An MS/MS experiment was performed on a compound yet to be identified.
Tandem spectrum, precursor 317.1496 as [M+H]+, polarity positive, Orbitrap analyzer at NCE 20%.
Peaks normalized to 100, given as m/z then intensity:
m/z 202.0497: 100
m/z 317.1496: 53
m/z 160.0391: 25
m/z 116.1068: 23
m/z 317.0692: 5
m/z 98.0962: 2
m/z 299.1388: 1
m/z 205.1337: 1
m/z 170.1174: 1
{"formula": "C17H20N2O4", "smiles": "CC1CN(C(=O)CCN2C(=O)c3ccccc3C2=O)CC(C)O1"}
